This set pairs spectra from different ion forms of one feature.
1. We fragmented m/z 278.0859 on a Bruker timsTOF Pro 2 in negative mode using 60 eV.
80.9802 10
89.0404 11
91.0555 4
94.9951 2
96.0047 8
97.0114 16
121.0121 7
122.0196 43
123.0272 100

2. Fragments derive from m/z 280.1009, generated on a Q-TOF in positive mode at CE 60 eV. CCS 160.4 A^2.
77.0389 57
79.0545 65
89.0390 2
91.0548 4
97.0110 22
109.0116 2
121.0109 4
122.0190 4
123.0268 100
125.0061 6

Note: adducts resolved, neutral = 279.0932 from 278.0859 as [M-H]-; 279.0936 from 280.1009 as [M+H]+.
From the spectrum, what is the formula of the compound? C14H17NO3S
What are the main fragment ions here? from the [M-H]- precursor, 123.0272 C7H7S-, 122.0196 C7H6S-, 97.0114 C5H5S-, 96.0047 C5H4S-, 80.9802 C4HS-
Elucidated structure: CC1(C(=O)O)CCN(C(=O)c2sccc2C2CC2)C1
